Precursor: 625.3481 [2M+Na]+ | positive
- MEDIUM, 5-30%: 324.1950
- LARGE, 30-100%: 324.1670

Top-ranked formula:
C17H23N3O2
Which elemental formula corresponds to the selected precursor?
C34H46N6NaO4+
MS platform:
Bruker timsTOF Pro 2
Energy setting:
60 eV
Collision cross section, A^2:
242.0
